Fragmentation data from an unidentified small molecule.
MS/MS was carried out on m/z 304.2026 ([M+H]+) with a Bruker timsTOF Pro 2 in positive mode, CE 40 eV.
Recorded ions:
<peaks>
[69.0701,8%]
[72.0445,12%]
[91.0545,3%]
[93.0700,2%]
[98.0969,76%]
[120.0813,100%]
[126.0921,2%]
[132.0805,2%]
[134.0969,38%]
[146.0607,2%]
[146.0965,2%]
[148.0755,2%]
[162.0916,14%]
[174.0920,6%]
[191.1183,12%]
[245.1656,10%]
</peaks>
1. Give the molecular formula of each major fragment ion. 134.0969 C9H12N+; 120.0813 C8H10N+; 98.0969 C6H12N+
2. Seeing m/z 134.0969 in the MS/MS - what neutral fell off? C8H14N2O2
3. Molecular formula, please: C17H25N3O2
4. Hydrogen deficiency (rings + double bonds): 7
5. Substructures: amide, aniline nitrogen, benzene ring
6. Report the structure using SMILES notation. NC(=O)CCN(CC(=O)NCC1CCC1)c1cccc(C)c1
